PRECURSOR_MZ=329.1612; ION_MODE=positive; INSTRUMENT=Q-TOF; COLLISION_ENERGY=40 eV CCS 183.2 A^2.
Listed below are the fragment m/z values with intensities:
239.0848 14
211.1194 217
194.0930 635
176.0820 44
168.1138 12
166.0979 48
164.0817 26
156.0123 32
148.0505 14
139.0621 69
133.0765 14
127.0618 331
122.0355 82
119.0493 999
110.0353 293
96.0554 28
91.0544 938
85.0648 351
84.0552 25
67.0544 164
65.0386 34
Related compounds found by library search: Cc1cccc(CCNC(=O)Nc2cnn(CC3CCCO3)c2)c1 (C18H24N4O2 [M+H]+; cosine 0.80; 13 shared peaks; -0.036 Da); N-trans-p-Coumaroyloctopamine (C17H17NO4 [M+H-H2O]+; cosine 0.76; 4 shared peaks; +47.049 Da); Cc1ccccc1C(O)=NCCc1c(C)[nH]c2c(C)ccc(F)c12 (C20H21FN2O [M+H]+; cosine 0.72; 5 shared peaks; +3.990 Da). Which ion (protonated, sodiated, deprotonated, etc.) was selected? [M+H]+. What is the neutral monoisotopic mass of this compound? 328.1535. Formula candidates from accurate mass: C17H20N4O3 (+1.2 ppm), C10H26ClN6O2P (-1.3 ppm), C15H17FN8 (-6.4 ppm), C14H30ClO4P (-9.4 ppm); 46 CHNOPSFCl formulas within 10 ppm. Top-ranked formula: C17H20N4O3. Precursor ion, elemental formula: C17H21N4O3+. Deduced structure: O=C(Nc1cnn(CC2CCCO2)c1)NC1COc2ccccc21. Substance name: 3-(2,3-dihydro-1-benzofuran-3-yl)-1-{1-[(oxolan-2-yl)methyl]-1H-pyrazol-4-yl}urea.
